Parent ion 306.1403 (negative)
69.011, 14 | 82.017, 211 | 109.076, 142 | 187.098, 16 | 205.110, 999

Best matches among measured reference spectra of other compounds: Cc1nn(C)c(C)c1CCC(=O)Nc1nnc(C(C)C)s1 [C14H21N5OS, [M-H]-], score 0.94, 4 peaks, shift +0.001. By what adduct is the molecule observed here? [M-H]-. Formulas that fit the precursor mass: C11H22FN5O2S (-0.8 ppm), C8H20F3N5O4 (+2.7 ppm), C14H21N5OS (+2.9 ppm); 23 CHNOPSFCl formulas within 10 ppm. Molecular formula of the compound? C14H21N5OS. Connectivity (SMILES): CCCc1nnc(NC(=O)CCc2c(C)nn(C)c2C)s1. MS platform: Bruker timsTOF Pro 2. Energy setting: 60 eV. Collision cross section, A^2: 179.8.
